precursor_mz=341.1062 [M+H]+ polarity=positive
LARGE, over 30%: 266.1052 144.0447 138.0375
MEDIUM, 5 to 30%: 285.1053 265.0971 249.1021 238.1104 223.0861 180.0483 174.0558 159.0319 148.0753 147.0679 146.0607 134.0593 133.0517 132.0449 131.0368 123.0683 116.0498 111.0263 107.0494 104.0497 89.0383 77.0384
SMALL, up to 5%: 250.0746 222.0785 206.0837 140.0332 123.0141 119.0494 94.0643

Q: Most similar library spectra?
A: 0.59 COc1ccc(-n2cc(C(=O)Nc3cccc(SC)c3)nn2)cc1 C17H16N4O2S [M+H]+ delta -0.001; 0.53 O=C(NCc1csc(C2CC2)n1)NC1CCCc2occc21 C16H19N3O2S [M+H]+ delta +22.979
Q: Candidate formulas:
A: C17H16N4O2S (-1.4 ppm), C9H21ClN8S2 (-8.8 ppm), C12H22FN2O4PS (-9.6 ppm); 87 CHNOPSFCl formulas within 10 ppm
Q: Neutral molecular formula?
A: C17H16N4O2S
Q: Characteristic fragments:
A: 77.0384 = phenyl
Q: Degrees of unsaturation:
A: 12
Q: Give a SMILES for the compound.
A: c1c(C(=O)Nc2ccc(SC)cc2)nnn1-c1cccc(OC)c1
Q: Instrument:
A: Bruker timsTOF Pro 2
Q: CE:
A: stepped 20/40/60 eV
Q: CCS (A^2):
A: 178.8
